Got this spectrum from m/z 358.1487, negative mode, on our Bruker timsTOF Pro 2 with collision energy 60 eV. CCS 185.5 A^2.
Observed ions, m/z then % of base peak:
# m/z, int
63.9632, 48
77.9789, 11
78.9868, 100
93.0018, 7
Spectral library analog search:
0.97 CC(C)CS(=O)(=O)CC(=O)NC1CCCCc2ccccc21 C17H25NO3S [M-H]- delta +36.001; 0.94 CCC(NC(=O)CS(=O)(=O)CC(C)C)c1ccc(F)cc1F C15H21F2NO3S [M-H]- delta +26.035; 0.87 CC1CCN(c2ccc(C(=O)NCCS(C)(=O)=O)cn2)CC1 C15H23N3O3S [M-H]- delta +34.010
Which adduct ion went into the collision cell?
[M-H]-
Neutral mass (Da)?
359.1555
Formulas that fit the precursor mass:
C13H31ClN3O2PS (-0.9 ppm), C20H25NO3S (+1.3 ppm), C18H27F2NS2 (+1.9 ppm), C16H29Cl2F2NO (-9.6 ppm); 62 CHNOPSFCl formulas within 10 ppm
Formula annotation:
C20H25NO3S
Which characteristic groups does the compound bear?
amide, sulfone, benzene ring
Structural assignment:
CC(C)CS(=O)(=O)CC(=O)NC(C)(c1ccccc1)c1ccccc1
